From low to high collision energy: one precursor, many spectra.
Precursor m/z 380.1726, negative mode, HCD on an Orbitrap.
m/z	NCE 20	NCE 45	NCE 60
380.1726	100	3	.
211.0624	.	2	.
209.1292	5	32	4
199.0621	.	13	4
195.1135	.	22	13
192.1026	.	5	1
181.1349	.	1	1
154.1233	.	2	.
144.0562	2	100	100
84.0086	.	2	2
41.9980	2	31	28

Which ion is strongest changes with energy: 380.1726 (C20H22N5O3-) at the low end, 144.0562 (C8H6N3-) at the high end.
{"adduct": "[M-H]-", "fragments": "209.1292 C11H17N2O2-; 199.0621 C10H7N4O-; 195.1135 C10H15N2O2-; 144.0562 C8H6N3-; 41.9980 CNO-", "formula": "C20H23N5O3", "smiles": "C1C(C)CC(C)CC12NC(=O)N(CC(=O)Nc1ccc3nccnc3c1)C2=O"}
